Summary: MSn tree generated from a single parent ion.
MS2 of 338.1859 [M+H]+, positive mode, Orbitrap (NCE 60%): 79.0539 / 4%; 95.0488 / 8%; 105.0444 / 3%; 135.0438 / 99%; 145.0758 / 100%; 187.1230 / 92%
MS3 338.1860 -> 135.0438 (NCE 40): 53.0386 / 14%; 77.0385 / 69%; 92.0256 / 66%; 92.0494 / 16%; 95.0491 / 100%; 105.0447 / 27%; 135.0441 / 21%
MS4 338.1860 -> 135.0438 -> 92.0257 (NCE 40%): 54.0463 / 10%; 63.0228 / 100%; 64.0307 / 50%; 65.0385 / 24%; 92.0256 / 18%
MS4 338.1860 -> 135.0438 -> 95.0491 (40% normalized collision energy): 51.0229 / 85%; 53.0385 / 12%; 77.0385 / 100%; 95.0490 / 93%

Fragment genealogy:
C20H24N3O2+ -(C12H17N3)-> C8H7O2+ -(C2H3O)-> C6H4O+
C20H24N3O2+ -(C12H17N3)-> C8H7O2+ -(C2O)-> C6H7O+
Q: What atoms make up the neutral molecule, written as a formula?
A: C20H23N3O2
Q: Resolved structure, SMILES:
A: CCCn1c(CCNC(=O)c2ccccc2OC)nc2ccccc21
